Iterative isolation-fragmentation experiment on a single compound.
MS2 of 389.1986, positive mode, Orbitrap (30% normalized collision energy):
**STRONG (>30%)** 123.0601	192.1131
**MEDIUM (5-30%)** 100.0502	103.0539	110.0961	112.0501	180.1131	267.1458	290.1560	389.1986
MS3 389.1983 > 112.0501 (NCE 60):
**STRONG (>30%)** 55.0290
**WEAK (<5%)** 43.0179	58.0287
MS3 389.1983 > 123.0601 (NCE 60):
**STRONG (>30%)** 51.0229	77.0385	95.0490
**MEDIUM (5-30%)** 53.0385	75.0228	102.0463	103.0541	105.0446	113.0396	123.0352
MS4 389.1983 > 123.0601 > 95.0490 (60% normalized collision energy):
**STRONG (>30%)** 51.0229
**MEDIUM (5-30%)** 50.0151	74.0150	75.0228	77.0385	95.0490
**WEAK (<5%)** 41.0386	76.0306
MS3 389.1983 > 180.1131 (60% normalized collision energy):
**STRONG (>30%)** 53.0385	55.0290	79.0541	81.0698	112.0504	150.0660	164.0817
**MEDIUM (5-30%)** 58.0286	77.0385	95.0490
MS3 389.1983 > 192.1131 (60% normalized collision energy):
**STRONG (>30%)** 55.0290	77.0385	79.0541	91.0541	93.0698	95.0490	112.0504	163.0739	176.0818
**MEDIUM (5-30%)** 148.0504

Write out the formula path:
C20H26FN4O3+ -(C16H20FNO2)-> C4H6N3O+
C20H26FN4O3+ -(C12H18N4O3)-> C8H8F+
C20H26FN4O3+ -(C11H12FNO2)-> C9H14N3O+
C20H26FN4O3+ -(C10H12FNO2)-> C10H14N3O+
Which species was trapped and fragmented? [M+H]+
Q: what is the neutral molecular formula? C20H25FN4O3
Output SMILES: Cn1c(C2C(C3CC3)CCN2C(=O)COCCc2cccc(F)c2)n[nH]c1=O
